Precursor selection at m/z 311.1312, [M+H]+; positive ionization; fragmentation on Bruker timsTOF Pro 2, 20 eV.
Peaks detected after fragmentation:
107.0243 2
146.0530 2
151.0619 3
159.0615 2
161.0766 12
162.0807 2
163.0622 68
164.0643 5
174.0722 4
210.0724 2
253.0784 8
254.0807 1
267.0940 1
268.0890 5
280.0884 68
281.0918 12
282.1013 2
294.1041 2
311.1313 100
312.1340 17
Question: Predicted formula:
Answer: C17H15FN4O
Question: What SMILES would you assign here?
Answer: n1cnc(N2CC=C(c3ccccc3F)CC2)c2c(C)noc12
Question: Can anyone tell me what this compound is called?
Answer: 4-(2-fluorophenyl)-1-{3-methyl-[1,2]oxazolo[5,4-d]pyrimidin-4-yl}-1,2,3,6-tetrahydropyridine
